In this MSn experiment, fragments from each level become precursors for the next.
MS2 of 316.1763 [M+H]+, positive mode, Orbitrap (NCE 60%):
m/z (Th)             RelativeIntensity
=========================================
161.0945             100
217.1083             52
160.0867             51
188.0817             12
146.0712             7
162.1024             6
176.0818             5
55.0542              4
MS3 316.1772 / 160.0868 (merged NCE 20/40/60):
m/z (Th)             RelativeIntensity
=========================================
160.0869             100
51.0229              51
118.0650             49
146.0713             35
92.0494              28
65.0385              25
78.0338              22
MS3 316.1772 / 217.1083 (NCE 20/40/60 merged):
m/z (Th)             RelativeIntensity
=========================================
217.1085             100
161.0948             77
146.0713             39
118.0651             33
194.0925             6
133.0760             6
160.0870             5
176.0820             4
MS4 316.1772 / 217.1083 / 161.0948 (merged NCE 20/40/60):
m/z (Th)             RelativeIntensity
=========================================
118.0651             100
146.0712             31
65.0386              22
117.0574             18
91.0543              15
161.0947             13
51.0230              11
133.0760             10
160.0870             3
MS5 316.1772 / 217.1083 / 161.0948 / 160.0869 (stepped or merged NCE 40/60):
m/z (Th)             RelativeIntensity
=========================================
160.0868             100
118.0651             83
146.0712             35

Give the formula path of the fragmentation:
C16H22N5O2+, minus C7H12N2O2 gives C9H10N3+
C16H22N5O2+, minus C5H9NO gives C11H13N4O+, minus C2H2NO gives C9H11N3+, minus H gives C9H10N3+
Question: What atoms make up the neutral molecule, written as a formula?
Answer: C16H21N5O2
Question: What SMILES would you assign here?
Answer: Cc1cc(C(=O)N2CC(=O)NCC2(C)C)c2c(C)nn(C)c2n1
